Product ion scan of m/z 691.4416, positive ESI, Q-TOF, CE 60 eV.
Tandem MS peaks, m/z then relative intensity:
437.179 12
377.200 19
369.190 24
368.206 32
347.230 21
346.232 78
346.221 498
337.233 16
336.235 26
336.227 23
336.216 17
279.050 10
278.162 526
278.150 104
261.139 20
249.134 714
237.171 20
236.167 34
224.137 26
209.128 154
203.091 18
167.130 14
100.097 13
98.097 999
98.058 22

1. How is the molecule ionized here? [2M+H]+
2. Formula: C18H27N5O2
3. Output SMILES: O=C(C1CC(=O)N(C2CCCC2)C1)N1CCC(Cn2cncn2)CC1
